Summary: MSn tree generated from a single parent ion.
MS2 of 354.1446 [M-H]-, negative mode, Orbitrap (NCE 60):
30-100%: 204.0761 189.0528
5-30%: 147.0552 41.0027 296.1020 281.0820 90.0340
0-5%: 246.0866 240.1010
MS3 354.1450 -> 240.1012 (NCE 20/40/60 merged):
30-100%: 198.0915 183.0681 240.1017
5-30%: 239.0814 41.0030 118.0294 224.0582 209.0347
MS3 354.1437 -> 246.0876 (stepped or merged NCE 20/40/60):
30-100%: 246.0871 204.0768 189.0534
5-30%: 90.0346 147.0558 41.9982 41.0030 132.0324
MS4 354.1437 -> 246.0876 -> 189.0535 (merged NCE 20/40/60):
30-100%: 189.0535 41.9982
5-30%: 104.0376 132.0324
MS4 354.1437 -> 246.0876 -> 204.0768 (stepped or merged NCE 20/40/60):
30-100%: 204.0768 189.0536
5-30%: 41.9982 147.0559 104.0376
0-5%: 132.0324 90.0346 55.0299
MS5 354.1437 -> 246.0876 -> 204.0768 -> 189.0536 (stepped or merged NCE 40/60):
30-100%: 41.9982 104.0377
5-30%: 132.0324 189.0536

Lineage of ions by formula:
C19H20N3O4- -(C7H8O)-> C12H12N3O3- -(C3H5O)-> C9H7N3O2-
C19H20N3O4- -(C7H8O)-> C12H12N3O3- -(C2H2O)-> C10H10N3O2- -(CH3)-> C9H7N3O2-
1. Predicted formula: C19H21N3O4
2. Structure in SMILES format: COc1ccc(C2=C(C(C)=O)C(C)Nc3c2c(=O)n(C)c(=O)n3C)cc1
